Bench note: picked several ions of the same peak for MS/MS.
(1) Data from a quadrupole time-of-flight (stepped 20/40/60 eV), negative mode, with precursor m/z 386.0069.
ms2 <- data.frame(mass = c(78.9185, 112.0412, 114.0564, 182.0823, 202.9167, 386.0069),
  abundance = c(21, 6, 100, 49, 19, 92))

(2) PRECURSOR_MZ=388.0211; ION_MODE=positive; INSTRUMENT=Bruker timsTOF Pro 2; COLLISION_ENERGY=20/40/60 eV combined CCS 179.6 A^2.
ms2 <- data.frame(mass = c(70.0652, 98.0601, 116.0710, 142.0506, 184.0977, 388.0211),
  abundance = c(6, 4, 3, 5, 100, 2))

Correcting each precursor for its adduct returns 387.0142 from 386.0069 as [M-H]-; 387.0138 from 388.0211 as [M+H]+.
formula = C15H18BrNO4S
fragments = from the [M-H]- precursor, 202.9167 C6H4BrOS-; 182.0823 C9H12NO3-; 114.0564 C5H8NO2-; 112.0412 C5H6NO2-; 78.9185 Br-
smiles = O=C(O)C1CCN(C(=O)CCCS(=O)c2ccc(Br)cc2)C1
name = 1-[4-(4-bromobenzenesulfinyl)butanoyl]pyrrolidine-3-carboxylic acid
